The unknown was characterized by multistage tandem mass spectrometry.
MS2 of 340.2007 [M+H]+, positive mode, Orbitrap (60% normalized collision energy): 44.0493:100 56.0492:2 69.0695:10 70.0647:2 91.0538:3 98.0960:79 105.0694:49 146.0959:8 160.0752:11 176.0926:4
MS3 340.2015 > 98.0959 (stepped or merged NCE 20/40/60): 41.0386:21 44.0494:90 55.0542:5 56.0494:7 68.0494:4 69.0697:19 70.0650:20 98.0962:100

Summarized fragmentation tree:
C20H26N3O2+ -(C14H14N2O2)-> C6H12N+
1. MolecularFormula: C20H25N3O2
2. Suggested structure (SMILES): Cc1ccc(CC(=O)N2CCCC(COc3ncc(C)cn3)C2)cc1
